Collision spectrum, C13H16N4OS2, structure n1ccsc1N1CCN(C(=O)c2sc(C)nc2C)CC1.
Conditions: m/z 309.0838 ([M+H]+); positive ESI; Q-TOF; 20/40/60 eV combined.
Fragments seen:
ABUNDANT (30-100%) | 112.022; 140.017
LESS ABUNDANT (5-30%) | 70.996; 309.084
